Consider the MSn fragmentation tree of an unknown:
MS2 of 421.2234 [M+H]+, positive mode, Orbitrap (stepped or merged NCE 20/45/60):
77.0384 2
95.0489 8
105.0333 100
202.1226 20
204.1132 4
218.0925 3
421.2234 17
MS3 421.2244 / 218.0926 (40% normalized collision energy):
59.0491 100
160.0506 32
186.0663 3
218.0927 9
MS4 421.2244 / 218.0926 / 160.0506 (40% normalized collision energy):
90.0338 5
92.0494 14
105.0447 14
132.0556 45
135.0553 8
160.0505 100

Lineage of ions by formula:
C24H29N4O3+, minus C13H17NO gives C11H12N3O2+, minus C3H6O gives C8H6N3O+
What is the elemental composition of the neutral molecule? C24H28N4O3
SMILES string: c1cccc(C(=O)N2CCCC(C)(C(=O)Nc3nc4ccccc4n3CCOC)C2)c1
